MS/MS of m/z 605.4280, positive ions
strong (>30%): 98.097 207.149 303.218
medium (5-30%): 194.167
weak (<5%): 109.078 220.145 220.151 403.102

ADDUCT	[2M+H]+
NEUTRAL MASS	302.2107
FORMULA	C17H26N4O
SMILES	Cc1n[nH]c(C)c1C1CCCCCN1C(=O)NC1CC=CC1
INSTRUMENT	Bruker timsTOF Pro 2
COLLISION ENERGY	stepped 20/40/60 eV
CCS	254.0
